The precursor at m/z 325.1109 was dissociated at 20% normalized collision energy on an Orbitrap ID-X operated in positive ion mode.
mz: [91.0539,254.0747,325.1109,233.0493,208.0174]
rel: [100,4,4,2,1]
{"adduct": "[M+H]+", "candidate_formulas": "C9H20N6O3S2 (-0.6 ppm), C11H18ClF5N2O (+2.6 ppm), C17H16N4OS (-2.6 ppm); 34 CHNOPSFCl formulas within 5 ppm", "formula": "C17H16N4OS", "fragments": "91.0539 C7H7+", "smiles": "CCN(Cc1ccccc1)C(=O)c1csc(-c2cnccn2)n1"}
